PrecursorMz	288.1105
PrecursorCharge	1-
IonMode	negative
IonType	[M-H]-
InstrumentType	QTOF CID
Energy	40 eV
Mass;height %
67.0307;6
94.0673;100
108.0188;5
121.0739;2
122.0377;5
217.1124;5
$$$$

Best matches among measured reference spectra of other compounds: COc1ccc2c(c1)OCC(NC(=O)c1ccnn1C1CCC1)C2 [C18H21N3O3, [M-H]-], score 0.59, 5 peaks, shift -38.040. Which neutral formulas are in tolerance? C13H15N5O3 (+1.0 ppm), C8H18F3N5OS (-2.2 ppm), C13H23NO2S2 (+2.6 ppm), C10H19ClF3N3O (+3.1 ppm), C10H21F2NO4S (+6.4 ppm); 26 CHNOPSFCl formulas within 10 ppm. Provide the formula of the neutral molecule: C13H15N5O3. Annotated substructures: carboxylic acid, amide, pyrazole. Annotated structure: Cn1ncc(C2CC2)c1C(=O)Nc1cnn(CC(=O)O)c1.
